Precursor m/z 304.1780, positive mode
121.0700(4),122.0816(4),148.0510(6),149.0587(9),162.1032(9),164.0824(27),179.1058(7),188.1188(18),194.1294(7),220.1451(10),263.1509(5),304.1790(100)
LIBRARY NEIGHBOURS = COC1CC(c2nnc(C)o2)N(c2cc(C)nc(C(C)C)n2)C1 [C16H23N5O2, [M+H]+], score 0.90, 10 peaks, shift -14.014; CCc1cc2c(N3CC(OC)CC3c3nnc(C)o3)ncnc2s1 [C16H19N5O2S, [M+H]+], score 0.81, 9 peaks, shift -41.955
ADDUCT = [M+H]+
NEUTRAL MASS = 303.1695
FORMULA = C15H21N5O2
FRAGMENTS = 220.1451 C12H18N3O+, 194.1294 C10H16N3O+, 188.1188 C11H14N3+, 164.0824 C8H10N3O+, 162.1032 C9H12N3+, 148.0510 C7H6N3O+
GROUPS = methoxy, pyrrolidine, pyrimidine
SMILES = COC1CC(c2nnc(C)o2)N(c2ccnc(C(C)C)n2)C1
INSTRUMENT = Bruker timsTOF Pro 2
COLLISION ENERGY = stepped 20/40/60 eV
